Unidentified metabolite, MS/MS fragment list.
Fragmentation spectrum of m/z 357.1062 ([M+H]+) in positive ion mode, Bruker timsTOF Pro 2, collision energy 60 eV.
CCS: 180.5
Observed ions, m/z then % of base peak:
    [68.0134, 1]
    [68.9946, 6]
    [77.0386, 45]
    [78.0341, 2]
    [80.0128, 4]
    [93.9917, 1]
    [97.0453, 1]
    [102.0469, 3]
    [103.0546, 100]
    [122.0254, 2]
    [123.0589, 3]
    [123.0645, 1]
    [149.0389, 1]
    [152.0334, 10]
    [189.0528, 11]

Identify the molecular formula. C16H15F3N2O4. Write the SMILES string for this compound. CC(NC(=O)c1noc2c1COCC2)c1ccc(OC(F)(F)F)cc1.
